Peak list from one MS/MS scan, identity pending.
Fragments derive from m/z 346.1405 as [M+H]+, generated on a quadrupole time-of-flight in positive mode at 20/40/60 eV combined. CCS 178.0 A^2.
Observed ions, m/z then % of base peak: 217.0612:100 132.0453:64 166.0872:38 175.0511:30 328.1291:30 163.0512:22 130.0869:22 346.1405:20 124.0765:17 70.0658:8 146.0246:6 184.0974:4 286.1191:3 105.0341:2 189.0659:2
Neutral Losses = H2O (water) to 328.1291
Formula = C17H19N3O5
Smiles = O=C(O)CC1CCCN1C(=O)CCn1c(=O)[nH]c(=O)c2ccccc21
